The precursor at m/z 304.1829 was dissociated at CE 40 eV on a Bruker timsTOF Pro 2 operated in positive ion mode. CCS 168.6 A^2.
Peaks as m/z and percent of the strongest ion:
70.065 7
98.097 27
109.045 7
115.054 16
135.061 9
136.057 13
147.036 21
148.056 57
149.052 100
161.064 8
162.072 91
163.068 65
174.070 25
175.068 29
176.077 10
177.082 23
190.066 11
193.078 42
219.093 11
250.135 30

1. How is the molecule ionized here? [M+H]+
2. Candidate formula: C17H22FN3O
3. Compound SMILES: CN(CC1CC1)CC1CN(c2cccc(F)c2C#N)CCO1
